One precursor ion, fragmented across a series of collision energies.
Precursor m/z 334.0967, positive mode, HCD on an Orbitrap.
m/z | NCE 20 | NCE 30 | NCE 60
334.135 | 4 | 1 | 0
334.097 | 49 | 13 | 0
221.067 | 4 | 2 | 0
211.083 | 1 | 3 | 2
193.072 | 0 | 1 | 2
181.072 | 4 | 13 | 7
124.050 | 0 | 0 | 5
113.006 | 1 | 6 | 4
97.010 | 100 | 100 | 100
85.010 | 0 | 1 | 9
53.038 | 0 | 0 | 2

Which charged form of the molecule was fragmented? [M+H]+. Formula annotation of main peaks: 181.072 C7H9N4O2+, 97.010 C5H5S+. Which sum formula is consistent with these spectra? C14H15N5O3S. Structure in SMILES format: Cn1c(=O)c2c(ncn2CC(=O)NCc2ccsc2)n(C)c1=O.
